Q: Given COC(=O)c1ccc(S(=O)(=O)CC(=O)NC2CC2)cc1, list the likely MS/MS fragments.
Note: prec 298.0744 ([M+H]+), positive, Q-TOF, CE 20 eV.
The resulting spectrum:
mz,intensity
84.045,6
135.045,33
153.055,10
163.051,39
183.011,9
199.007,100
280.064,29
298.075,11
Ion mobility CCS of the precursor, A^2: 169.3
